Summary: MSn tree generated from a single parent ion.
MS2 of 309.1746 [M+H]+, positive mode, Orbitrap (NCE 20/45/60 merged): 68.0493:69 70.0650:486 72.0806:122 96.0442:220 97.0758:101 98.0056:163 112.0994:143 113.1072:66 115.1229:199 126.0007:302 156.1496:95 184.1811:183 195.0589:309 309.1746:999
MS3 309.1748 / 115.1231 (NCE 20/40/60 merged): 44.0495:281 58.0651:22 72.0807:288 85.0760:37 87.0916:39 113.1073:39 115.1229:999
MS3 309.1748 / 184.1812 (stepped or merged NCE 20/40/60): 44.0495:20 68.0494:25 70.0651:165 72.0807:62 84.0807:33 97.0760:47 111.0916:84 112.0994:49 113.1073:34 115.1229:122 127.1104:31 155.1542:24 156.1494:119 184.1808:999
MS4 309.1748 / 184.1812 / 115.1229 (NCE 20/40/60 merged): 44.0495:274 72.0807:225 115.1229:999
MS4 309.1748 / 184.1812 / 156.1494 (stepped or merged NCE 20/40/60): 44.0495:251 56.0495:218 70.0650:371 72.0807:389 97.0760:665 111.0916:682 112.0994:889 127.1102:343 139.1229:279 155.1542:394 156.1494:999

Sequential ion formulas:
C15H25N4OS+, minus C9H10N2OS gives C6H15N2+
C15H25N4OS+, minus C5H3NOS gives C10H22N3+, minus C4H7N gives C6H15N2+
C15H25N4OS+, minus C5H3NOS gives C10H22N3+, minus C2H4 gives C8H18N3+
1. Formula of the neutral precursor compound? C15H24N4OS
2. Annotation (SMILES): CCN1CCN(C2CCN(C(=O)Cc3cncs3)C2)CC1
